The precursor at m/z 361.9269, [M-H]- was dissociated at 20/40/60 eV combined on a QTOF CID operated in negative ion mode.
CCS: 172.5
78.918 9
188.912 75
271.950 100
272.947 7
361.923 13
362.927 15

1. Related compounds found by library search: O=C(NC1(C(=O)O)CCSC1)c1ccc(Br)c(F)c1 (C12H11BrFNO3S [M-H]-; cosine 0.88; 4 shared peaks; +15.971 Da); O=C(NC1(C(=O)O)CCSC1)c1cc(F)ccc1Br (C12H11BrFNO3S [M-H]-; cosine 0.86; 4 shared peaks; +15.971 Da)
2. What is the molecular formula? C12H11BrClNO3S
3. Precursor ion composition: C12H10BrClNO3S-
4. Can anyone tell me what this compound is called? 3-(4-bromo-2-chlorobenzamido)thiolane-3-carboxylic acid
5. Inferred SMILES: O=C(NC1(C(=O)O)CCSC1)c1ccc(Br)cc1Cl
